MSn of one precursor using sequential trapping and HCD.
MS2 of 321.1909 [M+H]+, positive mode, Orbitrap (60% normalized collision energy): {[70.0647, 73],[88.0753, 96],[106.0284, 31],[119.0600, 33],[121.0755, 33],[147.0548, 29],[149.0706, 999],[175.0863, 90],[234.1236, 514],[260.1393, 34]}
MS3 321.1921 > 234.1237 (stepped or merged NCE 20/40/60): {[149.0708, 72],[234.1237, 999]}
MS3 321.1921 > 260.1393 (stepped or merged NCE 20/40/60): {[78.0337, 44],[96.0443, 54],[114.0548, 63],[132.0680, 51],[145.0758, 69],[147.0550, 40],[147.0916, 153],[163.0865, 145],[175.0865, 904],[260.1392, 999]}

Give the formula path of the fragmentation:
C16H25N4O3+ -(C4H9NO)-> C12H16N3O2+
C16H25N4O3+ -(C2H7NO)-> C14H18N3O2+
- State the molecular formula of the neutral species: C16H24N4O3
- Structure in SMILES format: O=C(c1ccc(N2CCN(CCO)CC2)nc1)N1CCOCC1
- Compound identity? 2-{4-[5-(4-morpholinylcarbonyl)-2-pyridinyl]-1-piperazinyl}ethanol
